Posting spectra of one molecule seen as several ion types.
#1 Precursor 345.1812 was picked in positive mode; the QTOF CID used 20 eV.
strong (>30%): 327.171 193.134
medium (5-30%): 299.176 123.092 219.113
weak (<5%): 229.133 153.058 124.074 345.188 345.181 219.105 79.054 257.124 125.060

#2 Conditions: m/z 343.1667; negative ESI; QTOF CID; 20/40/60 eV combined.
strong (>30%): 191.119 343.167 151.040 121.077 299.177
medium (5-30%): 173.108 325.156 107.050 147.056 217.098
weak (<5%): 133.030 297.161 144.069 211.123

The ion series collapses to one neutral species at 344.1739 from 345.1812 as [M+H]+; 344.1740 from 343.1667 as [M-H]-.
- Which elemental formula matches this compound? C19H24N2O4
- Key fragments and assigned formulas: from the [M+H]+ precursor, 327.171 C19H23N2O3+, 299.176 C18H23N2O2+, 219.113 C12H15N2O2+, 193.134 C11H17N2O+, 123.092 C7H11N2+
- Proposed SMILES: CCCC(=O)Nc1cccc(NC(=O)C2CC=CCC2C(=O)O)c1C
- What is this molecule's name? 6-[(3-butanamido-2-methylphenyl)carbamoyl]cyclohex-3-ene-1-carboxylic acid
